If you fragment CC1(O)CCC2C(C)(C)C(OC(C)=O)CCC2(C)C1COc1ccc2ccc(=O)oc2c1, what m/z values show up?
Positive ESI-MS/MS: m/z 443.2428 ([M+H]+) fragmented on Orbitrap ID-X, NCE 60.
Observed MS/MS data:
strong (>30%): 163.039
medium (5-30%): 119.085 95.085 133.101 107.085 105.070 109.101 147.117 119.049 91.054 107.049 81.070 93.070 135.117 67.054 121.101
weak (<5%): 161.133 55.054 79.054 69.070
